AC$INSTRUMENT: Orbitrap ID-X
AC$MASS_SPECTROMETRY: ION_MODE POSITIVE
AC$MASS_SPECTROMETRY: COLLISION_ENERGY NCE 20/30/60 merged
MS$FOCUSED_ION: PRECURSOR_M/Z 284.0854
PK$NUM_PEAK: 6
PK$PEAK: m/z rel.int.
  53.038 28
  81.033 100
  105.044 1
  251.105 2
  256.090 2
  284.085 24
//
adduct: [M+H]+
formula: C15H13N3OS
groups: thioether, pyridine, furan, pyrimidine
smiles: Cc1cc(SCc2ccco2)nc(-c2ccccn2)n1
